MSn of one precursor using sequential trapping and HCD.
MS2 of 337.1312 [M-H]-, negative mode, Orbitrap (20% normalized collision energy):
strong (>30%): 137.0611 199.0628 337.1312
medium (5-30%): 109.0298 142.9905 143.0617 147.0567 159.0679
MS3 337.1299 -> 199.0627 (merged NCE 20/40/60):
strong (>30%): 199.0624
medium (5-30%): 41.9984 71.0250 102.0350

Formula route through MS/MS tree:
C18H17N4O3- -(C8H10O2)-> C10H7N4O-
formula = C18H18N4O3
smiles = CCOc1ccccc1OCC(=O)NN=C1N=C(N)c2ccccc21
